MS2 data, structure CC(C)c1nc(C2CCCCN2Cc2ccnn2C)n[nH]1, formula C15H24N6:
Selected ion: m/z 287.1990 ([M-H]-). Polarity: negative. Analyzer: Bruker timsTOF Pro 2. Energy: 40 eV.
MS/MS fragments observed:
abundant (> 30 %): 136.0878 [C7H10N3-], 205.1452 [C11H17N4-], 287.1979 [C15H23N6-]
less abundant (5–30 %): 123.0796 [C6H9N3-], 135.0671 [C6H7N4-], 149.0954 [C8H11N3-], 191.1308 [C10H15N4-], 271.1671 [C14H19N6-]
low abundance (≤ 5 %): 162.1046 [C9H12N3-], 163.1089, 164.1192 [C9H14N3-], 178.1346 [C10H16N3-]
Ion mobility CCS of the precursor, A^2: 185.8
